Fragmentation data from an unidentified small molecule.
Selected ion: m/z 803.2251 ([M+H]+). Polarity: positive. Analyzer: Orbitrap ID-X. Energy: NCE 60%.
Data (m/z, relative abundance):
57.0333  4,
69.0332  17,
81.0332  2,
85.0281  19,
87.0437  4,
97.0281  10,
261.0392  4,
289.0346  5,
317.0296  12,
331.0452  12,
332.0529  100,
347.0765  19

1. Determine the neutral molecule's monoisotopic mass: 802.2168
2. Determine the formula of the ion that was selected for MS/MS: C34H43O22+
3. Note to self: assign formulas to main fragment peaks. 347.0765 C17H15O8+, 332.0529 C16H12O8+, 85.0281 C4H5O2+
4. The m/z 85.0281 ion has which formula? C4H5O2+
5. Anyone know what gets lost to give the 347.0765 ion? C17H28O14
6. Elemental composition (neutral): C34H42O22
7. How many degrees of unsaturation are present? 14
8. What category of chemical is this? Phenylpropanoids and polyketides > Flavonoids > Flavonoid glycosides
9. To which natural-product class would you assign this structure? Shikimates and Phenylpropanoids; Flavonoids
10. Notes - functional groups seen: phenol; alcohol; methoxy; glycoside; benzene ring
11. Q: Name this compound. 3-O-[b-D-Apiofuranosyl-(1-2)-[b-D-glucopyranosyl-(
12. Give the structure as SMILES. COc1cc(-c2oc3cc(O)c(OC)c(O)c3c(=O)c2OC2OC(COC3OC(CO)C(O)C(O)C3O)C(O)C(O)C2OC2OCC(O)(CO)C2O)ccc1O
13. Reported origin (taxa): Spinacia oleracea
